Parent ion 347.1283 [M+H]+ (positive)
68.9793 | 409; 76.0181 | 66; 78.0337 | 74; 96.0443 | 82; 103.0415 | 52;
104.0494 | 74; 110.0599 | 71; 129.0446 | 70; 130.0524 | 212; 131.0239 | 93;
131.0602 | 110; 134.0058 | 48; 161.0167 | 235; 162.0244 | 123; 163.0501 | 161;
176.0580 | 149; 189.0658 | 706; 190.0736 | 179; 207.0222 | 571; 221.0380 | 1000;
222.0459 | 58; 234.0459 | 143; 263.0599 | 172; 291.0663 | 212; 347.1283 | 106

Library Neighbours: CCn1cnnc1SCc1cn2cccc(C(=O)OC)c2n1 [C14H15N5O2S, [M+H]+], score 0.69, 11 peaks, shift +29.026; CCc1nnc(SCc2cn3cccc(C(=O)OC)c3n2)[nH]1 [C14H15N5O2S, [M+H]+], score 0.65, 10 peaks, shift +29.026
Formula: C15H18N6O2S
Rdbe: 10
Smiles: COC(=O)c1cccn2cc(CSc3nnnn3C(C)(C)C)nc12
Name: methyl 2-{[(1-tert-butyl-1H-1,2,3,4-tetrazol-5-yl)sulfanyl]methyl}imidazo[1,2-a]pyridine-8-carboxylate
Instrument: Orbitrap ID-X, MSn scans merged into one pseudo-MS2
Collision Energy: merged NCE 20/30/40/60
